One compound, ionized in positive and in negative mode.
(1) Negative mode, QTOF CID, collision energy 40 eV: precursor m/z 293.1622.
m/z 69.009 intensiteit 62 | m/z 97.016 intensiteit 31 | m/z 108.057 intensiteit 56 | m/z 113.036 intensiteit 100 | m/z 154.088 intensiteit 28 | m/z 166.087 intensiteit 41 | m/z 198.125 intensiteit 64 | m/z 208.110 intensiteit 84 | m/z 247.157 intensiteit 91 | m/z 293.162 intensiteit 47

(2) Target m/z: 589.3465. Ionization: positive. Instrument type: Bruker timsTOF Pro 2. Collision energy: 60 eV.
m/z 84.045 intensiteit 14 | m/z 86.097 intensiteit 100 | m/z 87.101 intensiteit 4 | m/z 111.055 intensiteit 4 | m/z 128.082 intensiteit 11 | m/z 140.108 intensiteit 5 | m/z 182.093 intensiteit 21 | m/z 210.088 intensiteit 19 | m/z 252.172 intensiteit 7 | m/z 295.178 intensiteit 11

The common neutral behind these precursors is 294.1695 from 293.1622 as [M-H]-; 294.1696 from 589.3465 as [2M+H]+.
Q: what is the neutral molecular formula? C14H22N4O3
For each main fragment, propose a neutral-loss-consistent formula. from the [M-H]- precursor, 247.157 C13H19N4O-, 208.110 C10H14N3O2-, 198.125 C9H16N3O2-, 108.057 C5H6N3-, 69.009 C2HN2O-
Please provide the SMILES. CC(C)CN1CC(C(=O)NCC(C)c2ncon2)CC1=O
